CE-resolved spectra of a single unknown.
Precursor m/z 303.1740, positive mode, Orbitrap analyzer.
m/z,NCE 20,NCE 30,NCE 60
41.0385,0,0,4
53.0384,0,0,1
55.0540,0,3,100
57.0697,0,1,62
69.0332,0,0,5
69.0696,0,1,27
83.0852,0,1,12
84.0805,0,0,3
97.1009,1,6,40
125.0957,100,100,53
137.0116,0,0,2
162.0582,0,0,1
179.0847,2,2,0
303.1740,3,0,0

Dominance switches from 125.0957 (C8H13O+) to 55.0540 (C4H7+) across the collision energy range.
Adduct: [M+H]+
Fragments: 125.0957 C8H13O+, 97.1009 C7H13+, 83.0852 C6H11+, 69.0696 C5H9+, 57.0697 C4H9+, 55.0540 C4H7+
Formula: C14H26N2O3S
Smiles: O=C(NCC1CCN(S(C)(=O)=O)C1)C1C(C)(C)C1(C)C
